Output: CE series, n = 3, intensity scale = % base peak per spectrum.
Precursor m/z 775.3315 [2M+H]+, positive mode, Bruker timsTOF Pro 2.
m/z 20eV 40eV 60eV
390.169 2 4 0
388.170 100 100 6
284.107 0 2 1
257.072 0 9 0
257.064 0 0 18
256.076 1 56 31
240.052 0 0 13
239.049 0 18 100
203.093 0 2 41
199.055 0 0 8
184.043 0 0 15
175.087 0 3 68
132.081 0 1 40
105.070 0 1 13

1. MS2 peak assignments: 184.043 C8H10NO2S+, 175.087 C10H11N2O+, 132.081 C9H10N+, 105.070 C8H9+
2. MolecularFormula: C20H25N3O3S
3. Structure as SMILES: Cc1cc(S(N)(=O)=O)ccc1CNC(=O)N1CC(C)(C)C1c1ccccc1
